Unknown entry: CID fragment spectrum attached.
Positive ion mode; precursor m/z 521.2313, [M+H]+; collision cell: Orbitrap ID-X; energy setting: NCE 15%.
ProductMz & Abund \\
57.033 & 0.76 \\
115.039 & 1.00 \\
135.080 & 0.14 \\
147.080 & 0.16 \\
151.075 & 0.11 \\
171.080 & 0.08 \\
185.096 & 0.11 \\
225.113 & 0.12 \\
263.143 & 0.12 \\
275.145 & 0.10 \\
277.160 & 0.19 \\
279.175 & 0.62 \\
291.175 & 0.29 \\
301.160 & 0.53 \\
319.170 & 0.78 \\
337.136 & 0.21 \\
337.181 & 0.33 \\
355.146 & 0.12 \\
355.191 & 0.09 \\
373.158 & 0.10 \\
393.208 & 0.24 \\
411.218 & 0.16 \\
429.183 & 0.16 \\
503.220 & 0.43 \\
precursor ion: C28H38ClO7+
fragments: 503.220 C28H36ClO6+, 429.183 C25H30ClO4+, 411.218 C25H31O5+, 393.208 C25H29O4+, 337.181 C22H25O3+, 135.080 C9H11O+, 115.039 C5H7O3+, 57.033 C3H5O+
neutral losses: H2O (water) to 503.220
formula: C28H37ClO7
rdbe: 10
smiles: CCC(=O)OCC(=O)C1(OC(=O)CC)C(C)CC2C3CCC4=CC(=O)C=CC4(C)C3(Cl)C(O)CC21C
name: Beclomethasone dipropionate
